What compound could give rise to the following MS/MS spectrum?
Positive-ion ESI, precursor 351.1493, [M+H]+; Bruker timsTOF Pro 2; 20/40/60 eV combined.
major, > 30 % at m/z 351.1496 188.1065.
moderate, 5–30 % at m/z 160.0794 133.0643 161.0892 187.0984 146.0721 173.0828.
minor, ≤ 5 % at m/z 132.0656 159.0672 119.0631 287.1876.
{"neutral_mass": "350.1413", "fragments": "187.0984 C10H11N4+; 173.0828 C9H9N4+; 159.0672 C8H7N4+; 146.0721 C8H8N3+", "formula": "C16H22N4O3S", "smiles": "CCn1cnnc1-c1cccc(NS(=O)(=O)CC2CCCCO2)c1"}
